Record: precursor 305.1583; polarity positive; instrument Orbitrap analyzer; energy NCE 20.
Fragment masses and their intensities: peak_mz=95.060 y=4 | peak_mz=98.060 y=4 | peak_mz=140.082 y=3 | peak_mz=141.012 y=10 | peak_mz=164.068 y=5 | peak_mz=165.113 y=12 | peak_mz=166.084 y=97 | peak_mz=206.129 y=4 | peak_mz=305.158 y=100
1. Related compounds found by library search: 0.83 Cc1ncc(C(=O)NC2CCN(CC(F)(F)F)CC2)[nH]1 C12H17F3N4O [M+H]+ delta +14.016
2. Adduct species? [M+H]+
3. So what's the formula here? C13H19F3N4O
4. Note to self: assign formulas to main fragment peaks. 166.084 C7H11F3N+, 165.113 C8H13N4+, 164.068 C7H9F3N+
5. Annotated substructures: amide; tertiary amine; piperidine; pyrazole; trifluoromethyl
6. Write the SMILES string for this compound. CC(C(=O)NC1CCN(CC(F)(F)F)CC1)n1cccn1
